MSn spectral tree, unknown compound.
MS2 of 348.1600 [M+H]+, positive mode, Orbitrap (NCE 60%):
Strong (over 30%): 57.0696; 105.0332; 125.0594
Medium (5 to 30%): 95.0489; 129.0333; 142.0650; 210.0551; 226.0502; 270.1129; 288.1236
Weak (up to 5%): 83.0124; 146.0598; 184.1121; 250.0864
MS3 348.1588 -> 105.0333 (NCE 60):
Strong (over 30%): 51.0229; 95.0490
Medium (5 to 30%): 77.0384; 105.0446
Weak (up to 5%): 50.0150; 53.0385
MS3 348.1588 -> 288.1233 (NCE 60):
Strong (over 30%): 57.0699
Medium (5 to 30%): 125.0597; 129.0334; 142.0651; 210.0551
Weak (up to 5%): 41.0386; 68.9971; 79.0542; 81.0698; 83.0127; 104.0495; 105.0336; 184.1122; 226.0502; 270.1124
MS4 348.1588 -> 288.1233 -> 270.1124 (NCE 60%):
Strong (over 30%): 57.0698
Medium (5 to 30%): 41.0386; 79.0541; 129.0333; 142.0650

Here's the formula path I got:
C22H22NO3+ -(C15H17NO2)-> C7H5O+
formula: C22H21NO3
smiles: CCCCc1c(O)[nH]c(-c2ccccc2)c(C(=O)c2ccccc2)c1=O
